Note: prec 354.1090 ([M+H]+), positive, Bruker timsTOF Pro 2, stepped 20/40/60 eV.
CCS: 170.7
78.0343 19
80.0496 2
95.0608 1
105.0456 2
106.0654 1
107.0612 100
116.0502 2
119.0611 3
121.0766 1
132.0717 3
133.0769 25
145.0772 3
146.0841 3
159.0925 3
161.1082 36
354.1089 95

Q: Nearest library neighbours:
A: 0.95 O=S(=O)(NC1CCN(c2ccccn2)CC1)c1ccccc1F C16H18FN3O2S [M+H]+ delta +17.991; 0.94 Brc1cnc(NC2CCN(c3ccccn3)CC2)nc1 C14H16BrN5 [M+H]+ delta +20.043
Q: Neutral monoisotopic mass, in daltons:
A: 353.1010
Q: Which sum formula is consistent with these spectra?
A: C16H17F2N3O2S
Q: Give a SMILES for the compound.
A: O=S(=O)(NC1CCN(c2ccccn2)CC1)c1c(F)cccc1F
